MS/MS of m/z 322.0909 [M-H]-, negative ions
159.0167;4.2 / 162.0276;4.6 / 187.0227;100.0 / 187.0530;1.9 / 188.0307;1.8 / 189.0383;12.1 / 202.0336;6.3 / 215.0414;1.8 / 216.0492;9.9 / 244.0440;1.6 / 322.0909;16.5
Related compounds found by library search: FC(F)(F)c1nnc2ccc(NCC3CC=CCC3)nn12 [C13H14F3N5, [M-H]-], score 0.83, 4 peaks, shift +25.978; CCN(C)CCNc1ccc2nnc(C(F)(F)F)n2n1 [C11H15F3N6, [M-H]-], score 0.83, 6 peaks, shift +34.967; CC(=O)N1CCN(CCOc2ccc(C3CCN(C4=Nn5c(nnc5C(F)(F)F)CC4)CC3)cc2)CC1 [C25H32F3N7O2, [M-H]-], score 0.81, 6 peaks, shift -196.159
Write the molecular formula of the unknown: C14H12F3N5O
What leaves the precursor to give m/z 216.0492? C7H6O
What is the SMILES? OC(CNc1ccc2nnc(C(F)(F)F)n2n1)c1ccccc1
What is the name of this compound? 1-phenyl-2-{[3-(trifluoromethyl)-[1,2,4]triazolo[4,3-b]pyridazin-6-yl]amino}ethan-1-ol
Instrument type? Orbitrap ID-X
Collision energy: 30% (normalized)
